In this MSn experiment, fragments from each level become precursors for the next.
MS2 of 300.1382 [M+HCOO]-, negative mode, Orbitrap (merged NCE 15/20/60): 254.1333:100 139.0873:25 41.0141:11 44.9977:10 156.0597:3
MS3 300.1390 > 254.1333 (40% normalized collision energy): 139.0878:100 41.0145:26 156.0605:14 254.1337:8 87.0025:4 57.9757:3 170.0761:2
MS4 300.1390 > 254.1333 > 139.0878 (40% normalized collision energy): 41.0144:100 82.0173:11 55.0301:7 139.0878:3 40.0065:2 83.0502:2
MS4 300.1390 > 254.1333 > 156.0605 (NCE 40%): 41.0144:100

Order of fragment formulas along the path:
C13H22N3O3S- -(CH2O2)-> C12H20N3OS- -(C6H10O)-> C6H10N3S-
Question: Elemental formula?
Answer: C12H21N3OS
Question: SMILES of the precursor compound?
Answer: CC(C)(C)c1nsc(NCC2(O)CCCC2)n1
